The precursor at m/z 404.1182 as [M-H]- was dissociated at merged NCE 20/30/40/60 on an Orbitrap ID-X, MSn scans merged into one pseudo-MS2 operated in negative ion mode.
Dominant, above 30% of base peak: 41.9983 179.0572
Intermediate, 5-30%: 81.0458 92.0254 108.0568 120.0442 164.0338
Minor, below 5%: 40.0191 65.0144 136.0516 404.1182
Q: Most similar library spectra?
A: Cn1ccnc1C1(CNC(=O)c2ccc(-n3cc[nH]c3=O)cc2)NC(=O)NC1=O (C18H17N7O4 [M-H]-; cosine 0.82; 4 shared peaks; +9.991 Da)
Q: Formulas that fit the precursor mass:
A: C19H21FN3O4P (+0.3 ppm), C18H17F2N5O4 (+1.5 ppm), C14H21F5N3O3P (+3.5 ppm); 76 CHNOPSFCl formulas within 5 ppm
Q: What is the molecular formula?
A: C18H17F2N5O4
Q: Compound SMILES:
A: Cn1ccnc1C1(CNC(=O)c2ccc(OC3CC3(F)F)cc2)NC(=O)NC1=O
